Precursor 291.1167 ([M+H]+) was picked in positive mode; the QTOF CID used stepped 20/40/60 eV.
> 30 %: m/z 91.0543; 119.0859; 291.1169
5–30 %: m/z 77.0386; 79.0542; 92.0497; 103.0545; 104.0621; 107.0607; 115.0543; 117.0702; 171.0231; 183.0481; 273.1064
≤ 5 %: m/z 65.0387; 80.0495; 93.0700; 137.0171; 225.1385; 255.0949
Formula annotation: C15H18N2O2S. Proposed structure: c1ccc(CNS(=O)(=O)c2cc(C)c(C)cc2C)nc1.
